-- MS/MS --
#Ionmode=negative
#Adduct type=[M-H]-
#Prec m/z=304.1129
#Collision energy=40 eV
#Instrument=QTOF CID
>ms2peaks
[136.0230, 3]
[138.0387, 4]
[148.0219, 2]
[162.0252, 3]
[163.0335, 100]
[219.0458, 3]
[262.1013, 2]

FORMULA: C15H19N3O2S
SMILES: CC(=O)NC(C(=O)Nc1nc2c(C)cccc2s1)C(C)C
